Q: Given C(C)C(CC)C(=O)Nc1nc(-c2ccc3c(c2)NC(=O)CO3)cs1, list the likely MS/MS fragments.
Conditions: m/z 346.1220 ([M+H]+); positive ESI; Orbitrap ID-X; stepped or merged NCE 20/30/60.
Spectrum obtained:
41.0385 3
43.0541 5
71.0852 11
134.0597 2
149.0054 3
161.0708 4
164.0162 3
178.0320 4
191.0273 3
203.0274 2
206.0273 3
220.0542 10
221.0380 3
248.0488 100
346.1219 39
